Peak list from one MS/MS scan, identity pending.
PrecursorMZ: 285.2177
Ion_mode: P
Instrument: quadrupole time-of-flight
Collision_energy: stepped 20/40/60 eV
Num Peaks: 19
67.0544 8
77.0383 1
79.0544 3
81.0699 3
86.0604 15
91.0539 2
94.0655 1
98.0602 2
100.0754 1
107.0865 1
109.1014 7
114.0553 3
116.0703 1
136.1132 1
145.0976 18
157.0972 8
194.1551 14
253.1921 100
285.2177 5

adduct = [M+H]+
precursor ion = C15H29N2O3+
fragments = 253.1921 C14H25N2O2+; 194.1551 C12H20NO+; 157.0972 C7H13N2O2+; 145.0976 C6H13N2O2+; 86.0604 C4H8NO+
formula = C15H28N2O3
groups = amide, methoxy, tertiary amine, morpholine
smiles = CNC(=O)C1CN(CC2(OC)CCCCCC2)CCO1
